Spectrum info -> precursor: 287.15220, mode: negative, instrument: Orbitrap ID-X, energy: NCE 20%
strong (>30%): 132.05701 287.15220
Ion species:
[M-H]-
Chemical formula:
C15H20N4O2
Assign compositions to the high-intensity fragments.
132.05701 C7H6N3-
Tentative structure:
Cc1nnc2ccc(C(=O)NC3CCOC(C)(C)C3)cn12
